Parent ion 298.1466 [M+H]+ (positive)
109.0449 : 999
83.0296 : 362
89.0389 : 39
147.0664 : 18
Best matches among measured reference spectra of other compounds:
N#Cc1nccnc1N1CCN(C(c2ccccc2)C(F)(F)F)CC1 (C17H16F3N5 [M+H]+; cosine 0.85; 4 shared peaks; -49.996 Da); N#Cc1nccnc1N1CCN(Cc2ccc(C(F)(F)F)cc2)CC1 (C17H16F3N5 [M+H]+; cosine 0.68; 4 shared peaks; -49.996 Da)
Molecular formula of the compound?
C16H16FN5
Fragment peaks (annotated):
109.0449 C7H6F+, 89.0389 C7H5+
Hallmark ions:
109.0449 = fluorobenzyl
Give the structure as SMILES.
c1cc(F)cc(CN2CCN(c3nccnc3C#N)CC2)c1
Compound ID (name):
3-{4-[(3-fluorophenyl)methyl]piperazin-1-yl}pyrazine-2-carbonitrile
Instrument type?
Bruker timsTOF Pro 2
Which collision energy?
60 eV
CCS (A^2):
173.5
